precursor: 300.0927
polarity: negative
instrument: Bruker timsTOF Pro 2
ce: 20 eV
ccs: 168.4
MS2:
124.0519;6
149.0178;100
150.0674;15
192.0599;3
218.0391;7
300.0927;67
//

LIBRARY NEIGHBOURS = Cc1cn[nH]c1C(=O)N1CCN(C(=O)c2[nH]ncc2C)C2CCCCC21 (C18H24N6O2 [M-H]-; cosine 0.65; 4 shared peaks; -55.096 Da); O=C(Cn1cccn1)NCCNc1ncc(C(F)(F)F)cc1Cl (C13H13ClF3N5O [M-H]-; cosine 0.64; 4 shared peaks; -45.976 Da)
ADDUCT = [M-H]-
CANDIDATE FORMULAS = C15H21Cl2NO (-0.1 ppm), C14H15N5OS (+0.8 ppm), C12H17FN3O3P (+2.7 ppm), C11H13F2N5O3 (+4.4 ppm), C13H19NO5S (+5.3 ppm); 36 CHNOPSFCl formulas within 10 ppm
FORMULA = C14H15N5OS
FRAGMENTS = 218.0391 C10H8N3OS-, 150.0674 C7H8N3O-, 149.0178 C7H5N2S-, 124.0519 C5H6N3O-
SMILES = Cc1cc(C(=O)NCCNc2nc3ccccc3s2)[nH]n1
NAME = N-{2-[(1,3-benzothiazol-2-yl)amino]ethyl}-3-methyl-1H-pyrazole-5-carboxamide
